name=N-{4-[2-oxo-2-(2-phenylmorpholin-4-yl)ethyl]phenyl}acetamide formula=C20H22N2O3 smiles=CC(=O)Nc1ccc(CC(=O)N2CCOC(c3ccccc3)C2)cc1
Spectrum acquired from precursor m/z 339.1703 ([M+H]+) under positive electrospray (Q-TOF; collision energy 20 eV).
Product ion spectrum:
mz	339.1708	321.1607	220.0975	164.1077	148.0764	146.0973	106.0664
Int.	82	5	13	100	30	6	7
ann	C20H23N2O3+	C20H21N2O2+	C12H14NO3+	C10H14NO+	C9H10NO+	C10H12N+	C7H8N+
CCS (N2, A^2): 190.1
